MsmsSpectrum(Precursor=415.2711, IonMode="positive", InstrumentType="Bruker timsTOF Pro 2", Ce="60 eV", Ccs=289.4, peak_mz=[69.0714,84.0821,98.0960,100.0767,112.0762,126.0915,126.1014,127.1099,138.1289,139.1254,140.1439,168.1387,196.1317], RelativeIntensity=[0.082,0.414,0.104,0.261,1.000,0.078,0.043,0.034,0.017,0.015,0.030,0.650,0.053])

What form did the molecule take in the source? [M+H]+. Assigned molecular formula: C23H34N4O3. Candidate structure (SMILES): O=C1CCCCN1C(CC(C)C)C(=O)N1CCC(CNC(=O)c2ccccn2)CC1.
